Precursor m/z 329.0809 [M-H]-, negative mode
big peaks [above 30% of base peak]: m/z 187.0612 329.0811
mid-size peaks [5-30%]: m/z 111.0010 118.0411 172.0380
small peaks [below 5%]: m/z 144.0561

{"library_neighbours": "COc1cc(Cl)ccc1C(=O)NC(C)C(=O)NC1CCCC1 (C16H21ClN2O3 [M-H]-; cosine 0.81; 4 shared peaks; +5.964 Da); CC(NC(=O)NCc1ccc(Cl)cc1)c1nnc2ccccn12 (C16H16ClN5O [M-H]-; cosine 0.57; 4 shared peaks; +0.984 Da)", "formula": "C16H15ClN4O2", "fragments": "187.0612 C9H7N4O-; 144.0561 C8H6N3-; 118.0411 C6H4N3-; 111.0010 C6H4Cl-", "groups": "amide, methoxy, benzene ring, pyridine, aryl chloride", "smiles": "COc1ccc(Cl)cc1C(=O)NC(C)c1nnc2ccccn12", "instrument": "Bruker timsTOF Pro 2", "collision_energy": "20 eV", "ccs": "175.4"}
